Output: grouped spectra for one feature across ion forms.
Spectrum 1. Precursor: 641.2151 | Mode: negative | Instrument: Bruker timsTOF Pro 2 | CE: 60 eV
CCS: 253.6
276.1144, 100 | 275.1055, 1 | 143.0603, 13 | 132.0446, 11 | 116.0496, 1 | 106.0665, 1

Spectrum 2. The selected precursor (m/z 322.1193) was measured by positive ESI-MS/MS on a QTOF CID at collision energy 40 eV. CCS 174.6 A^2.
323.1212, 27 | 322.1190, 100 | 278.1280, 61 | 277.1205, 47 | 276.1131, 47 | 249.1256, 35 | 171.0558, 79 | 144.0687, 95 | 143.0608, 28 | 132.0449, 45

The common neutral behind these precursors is 321.1112 from 641.2151 as [2M-H]-, 321.1120 from 322.1193 as [M+H]+.
- What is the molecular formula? C18H15N3O3
- Annotate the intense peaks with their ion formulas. from the [2M-H]- precursor, 276.1144 C17H14N3O-; 143.0603 C9H7N2-; 132.0446 C8H6NO-
- Can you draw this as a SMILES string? O=C(O)Cc1cccc(NC(=O)c2ccc(-n3ccnc3)cc2)c1
